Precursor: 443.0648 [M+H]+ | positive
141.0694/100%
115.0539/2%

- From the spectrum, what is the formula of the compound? C22H19ClN2O2S2
- Please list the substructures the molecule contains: sulfone; aniline nitrogen; thioether; benzene ring; aryl chloride
- Canonical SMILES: O=S1(=O)CC2N=C(SCc3cccc4ccccc34)N(c3ccc(Cl)cc3)C2C1
- Proposed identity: 1-(4-chlorophenyl)-5,5-dioxido-3a,4,6,6a-tetrahydro-1H-thieno[3,4-d]imidazol-2-yl 1-naphthylmethyl sulfide
- MS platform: Orbitrap ID-X
- Collision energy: 60% (normalized)
